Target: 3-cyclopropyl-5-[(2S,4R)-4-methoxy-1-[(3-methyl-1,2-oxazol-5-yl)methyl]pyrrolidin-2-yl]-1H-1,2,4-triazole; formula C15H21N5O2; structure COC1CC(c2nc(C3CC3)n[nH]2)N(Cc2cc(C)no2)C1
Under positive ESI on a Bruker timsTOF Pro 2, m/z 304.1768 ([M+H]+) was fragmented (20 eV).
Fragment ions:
abundant, >30%: 195.114 [C10H15N2O2+], 304.177 [C15H22N5O2+]
less abundant, 5-30%: 221.141 [C11H17N4O+], 163.088 [C9H11N2O+], 110.072 [C5H8N3+]
low abundance, <5%: 272.151 [C14H18N5O+], 169.098 [C8H13N2O2+]
